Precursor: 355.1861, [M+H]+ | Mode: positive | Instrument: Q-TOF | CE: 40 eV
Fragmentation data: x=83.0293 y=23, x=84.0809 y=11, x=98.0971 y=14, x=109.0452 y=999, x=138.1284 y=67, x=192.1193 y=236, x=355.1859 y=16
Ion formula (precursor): C18H28FN2O2S+
What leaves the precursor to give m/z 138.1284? C9H12FNO2S
Which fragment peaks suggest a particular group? 109.0452 = fluorobenzyl
Elemental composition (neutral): C18H27FN2O2S
Connectivity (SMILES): CC1CCC(C)N1C1CCCN(S(=O)(=O)Cc2ccc(F)cc2)C1
